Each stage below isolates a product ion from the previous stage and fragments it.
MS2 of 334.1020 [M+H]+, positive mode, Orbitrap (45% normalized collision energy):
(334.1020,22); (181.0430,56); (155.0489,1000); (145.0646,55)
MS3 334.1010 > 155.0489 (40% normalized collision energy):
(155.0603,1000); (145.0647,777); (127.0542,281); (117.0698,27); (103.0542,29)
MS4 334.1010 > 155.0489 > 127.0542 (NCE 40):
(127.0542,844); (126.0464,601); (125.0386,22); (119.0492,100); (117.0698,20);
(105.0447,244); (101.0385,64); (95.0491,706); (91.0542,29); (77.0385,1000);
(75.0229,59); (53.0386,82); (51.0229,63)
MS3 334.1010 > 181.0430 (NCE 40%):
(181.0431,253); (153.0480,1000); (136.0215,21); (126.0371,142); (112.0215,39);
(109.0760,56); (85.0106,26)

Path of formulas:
C19H16N3OS+ -(C8H9N3S)-> C11H7O+ -(CO)-> C10H7+
1. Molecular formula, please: C19H15N3OS
2. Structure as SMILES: Cc1cc(C)c2sc(NC(=O)c3ccc4ccccc4c3)nc2n1
